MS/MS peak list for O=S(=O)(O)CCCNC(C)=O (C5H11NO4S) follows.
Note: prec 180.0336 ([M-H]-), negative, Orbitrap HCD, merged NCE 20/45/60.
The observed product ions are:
mz:58.0295 ab:54 = C2H4NO-; mz:79.9569 ab:786 = O3S-; mz:80.9648 ab:93 = HO3S-; mz:180.0330 ab:1000 = C5H10NO4S-
